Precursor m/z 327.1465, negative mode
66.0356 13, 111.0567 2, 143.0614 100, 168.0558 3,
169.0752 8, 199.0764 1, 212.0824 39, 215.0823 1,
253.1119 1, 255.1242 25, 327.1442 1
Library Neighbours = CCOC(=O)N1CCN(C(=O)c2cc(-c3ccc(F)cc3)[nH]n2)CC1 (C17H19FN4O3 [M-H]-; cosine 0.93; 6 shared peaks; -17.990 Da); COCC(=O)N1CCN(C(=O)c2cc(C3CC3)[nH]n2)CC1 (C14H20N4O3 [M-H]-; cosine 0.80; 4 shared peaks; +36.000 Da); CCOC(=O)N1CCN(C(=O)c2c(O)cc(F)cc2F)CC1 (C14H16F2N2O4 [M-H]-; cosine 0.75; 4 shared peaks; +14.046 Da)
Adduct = [M-H]-
Candidate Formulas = C17H20N4O3 (+0.7 ppm), C10H25FN6OS2 (+6.8 ppm), C9H25ClN8OS (-6.9 ppm), C11H25ClN4O5 (+7.4 ppm), C10H25N4O6P (+7.9 ppm); 45 CHNOPSFCl formulas within 10 ppm
Formula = C17H20N4O3
Smiles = CCOC(=O)N1CCN(C(=O)c2cc(-c3ccccc3)[nH]n2)CC1
Instrument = Bruker timsTOF Pro 2
Collision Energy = 40 eV
Ccs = 188.5
